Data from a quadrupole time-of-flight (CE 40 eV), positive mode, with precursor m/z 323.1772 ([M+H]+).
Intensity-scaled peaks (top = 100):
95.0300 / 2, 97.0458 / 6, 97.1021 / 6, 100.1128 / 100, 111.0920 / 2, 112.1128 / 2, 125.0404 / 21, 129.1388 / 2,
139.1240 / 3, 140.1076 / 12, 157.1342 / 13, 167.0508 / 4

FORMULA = C17H23FN2O3
SMILES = CCC1(CC)CNC(=O)C1NC(=O)CCOc1ccccc1F
